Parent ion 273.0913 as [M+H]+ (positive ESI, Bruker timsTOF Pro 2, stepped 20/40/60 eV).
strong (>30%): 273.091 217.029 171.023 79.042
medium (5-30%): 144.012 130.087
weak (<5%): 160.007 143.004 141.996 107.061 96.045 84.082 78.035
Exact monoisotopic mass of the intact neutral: 272.0831
Molecular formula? C11H16N2O4S
Sum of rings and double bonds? 5
Does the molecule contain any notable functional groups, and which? carboxylic acid, sulfonamide, pyridine
Proposed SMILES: CCC(C)N(CC(=O)O)S(=O)(=O)c1cccnc1
